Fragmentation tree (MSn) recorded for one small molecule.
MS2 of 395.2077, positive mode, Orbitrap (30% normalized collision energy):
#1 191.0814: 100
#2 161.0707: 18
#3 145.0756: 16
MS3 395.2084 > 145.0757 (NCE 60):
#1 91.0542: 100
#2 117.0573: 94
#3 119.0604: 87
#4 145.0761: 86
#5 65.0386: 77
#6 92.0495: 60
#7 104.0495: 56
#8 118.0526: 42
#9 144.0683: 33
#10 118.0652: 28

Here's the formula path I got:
C22H27N4O3+ -(C13H18N2O3)-> C9H9N2+
{"adduct": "[M+H]+", "formula": "C22H26N4O3", "smiles": "Cc1ccc(N2CCCC(NC(=O)c3cccnc3N3CCOCC3)C2=O)cc1"}
